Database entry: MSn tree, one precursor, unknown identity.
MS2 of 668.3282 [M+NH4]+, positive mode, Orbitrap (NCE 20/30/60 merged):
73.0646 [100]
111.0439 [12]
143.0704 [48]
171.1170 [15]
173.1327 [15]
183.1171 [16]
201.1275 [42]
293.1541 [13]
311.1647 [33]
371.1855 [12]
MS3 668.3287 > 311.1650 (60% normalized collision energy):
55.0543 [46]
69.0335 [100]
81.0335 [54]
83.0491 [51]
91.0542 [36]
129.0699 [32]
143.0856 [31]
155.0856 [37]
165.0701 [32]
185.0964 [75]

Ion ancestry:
C33H50NO13+ -(C13H27NO10)-> C20H23O3+
{"formula": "C33H46O13", "np_class": "Terpenoids / Diterpenoids", "smiles": "CCC(C)(OC(C)=O)C(=O)OC1C(OC(C)=O)CC2C(C)(C3CC4C=COC4O3)C(C)CC(OC(C)=O)C2(COC(C)=O)C12CO2", "name": "Clerodendrin b acetate"}
